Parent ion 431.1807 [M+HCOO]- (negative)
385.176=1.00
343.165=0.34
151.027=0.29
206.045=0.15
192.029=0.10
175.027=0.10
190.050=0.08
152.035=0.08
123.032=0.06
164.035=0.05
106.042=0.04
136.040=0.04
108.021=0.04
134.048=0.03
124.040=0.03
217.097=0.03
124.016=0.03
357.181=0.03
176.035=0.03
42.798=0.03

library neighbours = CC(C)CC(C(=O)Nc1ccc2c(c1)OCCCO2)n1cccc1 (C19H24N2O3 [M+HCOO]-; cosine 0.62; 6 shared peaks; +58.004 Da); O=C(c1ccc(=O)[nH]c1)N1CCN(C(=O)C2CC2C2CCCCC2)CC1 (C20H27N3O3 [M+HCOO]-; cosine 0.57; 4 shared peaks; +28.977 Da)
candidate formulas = C16H27ClN6O3 (-2.1 ppm), C23H28FO2P (+3.6 ppm), C21H26N2O5 (-4.3 ppm); 42 CHNOPSFCl formulas within 5 ppm
formula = C21H26N2O5
precursor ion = C22H27N2O7-
rdbe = 10
class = Benzoxazines / Benzoxazinones
groups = lactam, phenol, alcohol, methoxy, secondary amine, benzene ring
smiles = COc1ccc(CC(C)(C)NCC(O)c2cc(O)cc3c2OCC(=O)N3)cc1
name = Olodaterol
instrument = Orbitrap ID-X, MSn scans merged into one pseudo-MS2
collision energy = NCE 15/20/40/60 merged
